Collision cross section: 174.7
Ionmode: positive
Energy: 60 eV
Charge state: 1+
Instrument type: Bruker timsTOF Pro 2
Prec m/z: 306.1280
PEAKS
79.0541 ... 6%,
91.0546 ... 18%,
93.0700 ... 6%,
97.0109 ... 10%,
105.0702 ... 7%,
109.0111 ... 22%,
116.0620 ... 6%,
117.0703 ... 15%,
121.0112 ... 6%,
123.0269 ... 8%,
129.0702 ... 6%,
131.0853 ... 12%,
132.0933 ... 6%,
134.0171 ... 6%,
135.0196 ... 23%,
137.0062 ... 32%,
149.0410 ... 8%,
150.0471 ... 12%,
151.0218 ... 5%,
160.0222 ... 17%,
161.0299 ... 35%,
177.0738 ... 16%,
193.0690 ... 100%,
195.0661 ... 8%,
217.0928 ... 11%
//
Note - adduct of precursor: [M+H]+. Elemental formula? C15H19N3O2S. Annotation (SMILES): CNC(=O)Cc1noc(-c2cc3c(s2)CCC(C)(C)C3)n1.
